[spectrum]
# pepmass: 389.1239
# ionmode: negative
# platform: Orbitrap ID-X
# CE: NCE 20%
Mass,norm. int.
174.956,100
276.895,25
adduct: [M-H]-
neutral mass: 390.1315
formula: C20H22O8
precursor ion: C20H21O8-
